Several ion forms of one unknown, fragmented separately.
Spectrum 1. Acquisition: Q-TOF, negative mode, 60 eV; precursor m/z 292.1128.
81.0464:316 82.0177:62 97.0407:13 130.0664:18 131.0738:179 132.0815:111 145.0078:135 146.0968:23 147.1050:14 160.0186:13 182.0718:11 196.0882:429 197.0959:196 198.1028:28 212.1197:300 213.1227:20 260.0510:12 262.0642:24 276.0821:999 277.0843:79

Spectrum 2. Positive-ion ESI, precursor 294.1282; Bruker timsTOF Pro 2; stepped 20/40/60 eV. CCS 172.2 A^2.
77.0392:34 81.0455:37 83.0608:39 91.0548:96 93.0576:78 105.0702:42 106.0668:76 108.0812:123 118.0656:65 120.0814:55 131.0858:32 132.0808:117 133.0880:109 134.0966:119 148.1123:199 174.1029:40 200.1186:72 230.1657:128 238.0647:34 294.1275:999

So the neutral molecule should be 293.1201 from 292.1128 as [M-H]-; 293.1209 from 294.1282 as [M+H]+.
{"formula": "C14H19N3O2S", "fragments": "from the [M-H]- precursor, 276.0821 C13H14N3O2S-, 145.0078 C4H5N2O2S-, 132.0815 C9H10N-, 131.0738 C9H9N-, 81.0464 C4H5N2-", "smiles": "Cn1nccc1S(=O)(=O)Nc1ccc(C(C)(C)C)cc1"}
